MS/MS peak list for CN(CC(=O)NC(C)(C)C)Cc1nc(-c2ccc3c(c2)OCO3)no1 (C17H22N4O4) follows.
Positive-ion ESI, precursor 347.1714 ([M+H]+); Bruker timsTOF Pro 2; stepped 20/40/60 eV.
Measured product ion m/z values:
86.0968,3;101.0717,72;157.1344,100;175.0509,21;246.0879,6;347.1714,7
Collision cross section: 185.9
